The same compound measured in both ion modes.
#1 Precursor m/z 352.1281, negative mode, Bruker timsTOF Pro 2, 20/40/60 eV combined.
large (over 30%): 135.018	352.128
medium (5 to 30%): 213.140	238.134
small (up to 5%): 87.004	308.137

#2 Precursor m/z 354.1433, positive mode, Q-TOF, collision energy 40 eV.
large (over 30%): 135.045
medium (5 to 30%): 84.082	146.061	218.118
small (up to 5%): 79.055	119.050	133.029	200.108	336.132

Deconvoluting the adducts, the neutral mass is 353.1354 from 352.1281 as [M-H]-, 353.1360 from 354.1433 as [M+H]+.
Formula	C17H18F3N3O2
Fragments	from the [M+H]+ precursor, 336.132 C17H17F3N3O+, 218.118 C13H16NO2+, 135.045 C8H7O2+, 133.029 C8H5O2+, 84.082 C5H10N+
Smiles	O=C(O)c1ccccc1CN1CCC(n2ccc(C(F)(F)F)n2)CC1
Name	2-({4-[3-(trifluoromethyl)-1H-pyrazol-1-yl]piperidin-1-yl}methyl)benzoic acid
